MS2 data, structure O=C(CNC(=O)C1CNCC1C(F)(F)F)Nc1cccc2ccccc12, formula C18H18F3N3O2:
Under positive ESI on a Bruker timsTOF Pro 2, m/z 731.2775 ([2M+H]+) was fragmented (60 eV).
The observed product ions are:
# TALL, > 30 %
195.0737 [C7H10F3N2O+],223.0691 [C8H10F3N2O2+]
# MEDIUM, 5–30 %
91.0542,120.0785,138.0548 [C7H8NO2+],144.0813 [C10H10N+],156.0821,166.0463
Collision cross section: 257.1
